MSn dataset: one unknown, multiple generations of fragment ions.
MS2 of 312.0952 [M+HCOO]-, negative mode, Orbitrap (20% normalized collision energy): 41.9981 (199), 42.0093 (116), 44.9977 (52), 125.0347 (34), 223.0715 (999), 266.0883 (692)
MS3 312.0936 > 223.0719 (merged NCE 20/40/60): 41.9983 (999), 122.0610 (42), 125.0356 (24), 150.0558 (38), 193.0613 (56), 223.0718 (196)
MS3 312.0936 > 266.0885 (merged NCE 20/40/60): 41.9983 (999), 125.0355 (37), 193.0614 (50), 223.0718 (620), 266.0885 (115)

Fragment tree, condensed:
C11H14N5O6- -(CH3N3O2)-> C10H11N2O4-
C11H14N5O6- -(CH2O2)-> C10H12N5O4-
Formula	C10H13N5O4
Smiles	Cc1cn(C2CC(N=[N+]=[N-])C(CO)O2)c(=O)[nH]c1=O
Name	zidovudine [azt]
